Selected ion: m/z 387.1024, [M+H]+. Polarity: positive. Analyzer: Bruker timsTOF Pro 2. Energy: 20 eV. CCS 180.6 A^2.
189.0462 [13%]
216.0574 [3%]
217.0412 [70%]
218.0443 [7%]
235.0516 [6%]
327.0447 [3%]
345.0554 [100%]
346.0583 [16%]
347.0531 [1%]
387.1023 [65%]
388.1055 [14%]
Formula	C19H16ClFN4O2
Neutral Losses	C3H6 (propene) to 345.0554
Smiles	c1(Cl)ccc(N(C(=O)c2nn(-c3ccc(F)cc3)ccc2=O)C(C)C)nc1
Name	N-(5-chloropyridin-2-yl)-1-(4-fluorophenyl)-4-oxo-N-(propan-2-yl)-1,4-dihydropyridazine-3-carboxamide
